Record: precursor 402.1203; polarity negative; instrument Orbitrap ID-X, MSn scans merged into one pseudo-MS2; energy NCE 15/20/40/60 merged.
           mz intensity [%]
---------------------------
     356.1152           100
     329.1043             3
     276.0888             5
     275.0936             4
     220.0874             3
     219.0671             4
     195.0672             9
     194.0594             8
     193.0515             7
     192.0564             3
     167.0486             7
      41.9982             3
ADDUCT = [M+HCOO]-
FORMULA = C20H15N5O2
FRAGMENTS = 356.1152 C20H14N5O2-, 195.0672 C11H7N4-, 194.0594 C11H6N4-
GROUPS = amide; pyridine; furan; pyrazole; alkyne
SMILES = c1(Cn2ncc3c(C(=O)NCC#C)cc(-c4cccnc4)nc32)ccco1
